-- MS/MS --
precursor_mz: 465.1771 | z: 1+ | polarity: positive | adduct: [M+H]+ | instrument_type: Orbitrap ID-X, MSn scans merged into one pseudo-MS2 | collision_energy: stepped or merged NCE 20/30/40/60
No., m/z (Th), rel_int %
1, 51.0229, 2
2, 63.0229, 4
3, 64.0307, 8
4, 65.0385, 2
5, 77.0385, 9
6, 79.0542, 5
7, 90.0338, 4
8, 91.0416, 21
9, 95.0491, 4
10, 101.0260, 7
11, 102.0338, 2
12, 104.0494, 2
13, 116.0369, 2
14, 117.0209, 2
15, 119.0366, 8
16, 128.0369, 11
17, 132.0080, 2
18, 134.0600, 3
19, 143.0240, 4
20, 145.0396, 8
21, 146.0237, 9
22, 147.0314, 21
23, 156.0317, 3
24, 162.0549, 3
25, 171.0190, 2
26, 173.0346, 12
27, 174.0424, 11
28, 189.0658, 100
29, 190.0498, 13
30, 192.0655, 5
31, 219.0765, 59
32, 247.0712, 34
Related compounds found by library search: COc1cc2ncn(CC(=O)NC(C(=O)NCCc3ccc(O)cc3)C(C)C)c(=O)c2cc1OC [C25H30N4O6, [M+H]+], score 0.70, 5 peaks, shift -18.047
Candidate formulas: C24H24N4O6 (+0.5 ppm), C22H24ClF3N6 (-1.0 ppm), C12H27F2N8O7P (-2.2 ppm), C21H30F2O7S (+3.9 ppm), C18H35Cl2FN2O4S (+4.2 ppm); 136 CHNOPSFCl formulas within 5 ppm
Formula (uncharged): C24H24N4O6
Main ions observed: 247.0712 C12H11N2O4+, 219.0765 C11H11N2O3+, 190.0498 C10H8NO3+, 189.0658 C10H9N2O2+, 173.0346 C9H5N2O2+
What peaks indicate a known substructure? 77.0385 = phenyl
Structure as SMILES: c12ccccc1c(CC(NC(=O)Cn1cnc3cc(OC)c(OC)cc3c1=O)C(=O)OC)c[nH]2
